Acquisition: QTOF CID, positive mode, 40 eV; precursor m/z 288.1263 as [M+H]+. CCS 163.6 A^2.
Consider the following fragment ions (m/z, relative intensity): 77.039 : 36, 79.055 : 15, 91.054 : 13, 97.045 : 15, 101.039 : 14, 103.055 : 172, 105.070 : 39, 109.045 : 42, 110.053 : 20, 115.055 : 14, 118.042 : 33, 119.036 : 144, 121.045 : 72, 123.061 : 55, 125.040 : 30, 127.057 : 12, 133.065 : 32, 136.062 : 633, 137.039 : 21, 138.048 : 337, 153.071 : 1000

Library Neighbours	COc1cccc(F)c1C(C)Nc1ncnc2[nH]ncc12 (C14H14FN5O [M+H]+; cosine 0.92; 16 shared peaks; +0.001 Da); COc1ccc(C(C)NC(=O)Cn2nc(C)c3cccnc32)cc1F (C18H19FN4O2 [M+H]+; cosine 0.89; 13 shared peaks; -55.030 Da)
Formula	C14H14FN5O
Precursor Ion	C14H15FN5O+
Smiles	COc1ccc(C(C)Nc2ncnc3nc[nH]c23)cc1F
